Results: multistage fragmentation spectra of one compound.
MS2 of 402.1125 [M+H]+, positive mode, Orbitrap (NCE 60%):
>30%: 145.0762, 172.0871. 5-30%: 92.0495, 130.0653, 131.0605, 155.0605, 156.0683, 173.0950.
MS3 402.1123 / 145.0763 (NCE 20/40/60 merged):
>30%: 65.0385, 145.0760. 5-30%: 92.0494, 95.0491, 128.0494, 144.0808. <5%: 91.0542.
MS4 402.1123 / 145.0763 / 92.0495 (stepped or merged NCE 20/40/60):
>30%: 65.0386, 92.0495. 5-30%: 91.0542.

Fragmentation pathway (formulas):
C19H20N3O5S+, minus C10H11NO5S gives C9H9N2+, minus C3H3N gives C6H6N+
FORMULA	C19H19N3O5S
SMILES	COC(=O)c1ccc(S(=O)(=O)Nc2cc(C)nn2-c2ccccc2)cc1OC
